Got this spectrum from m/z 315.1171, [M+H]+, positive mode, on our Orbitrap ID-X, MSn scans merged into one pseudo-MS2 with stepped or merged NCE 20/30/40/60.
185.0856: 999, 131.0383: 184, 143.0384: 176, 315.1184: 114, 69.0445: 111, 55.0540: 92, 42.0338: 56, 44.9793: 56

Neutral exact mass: 314.1096
From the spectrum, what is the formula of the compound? C10H18N8S2
Annotate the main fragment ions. 185.0856 C7H13N4S+; 143.0384 C4H7N4S+; 131.0383 C3H7N4S+; 55.0540 C4H7+; 44.9793 CHS+
Can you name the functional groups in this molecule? thioether
Propose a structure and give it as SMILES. Cc1nnc(SCCCCSc2nnc(C)n2N)n1N
